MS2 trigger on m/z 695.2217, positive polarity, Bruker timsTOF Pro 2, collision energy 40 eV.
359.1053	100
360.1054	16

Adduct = [2M+Na]+
Formula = C16H18ClFN4O
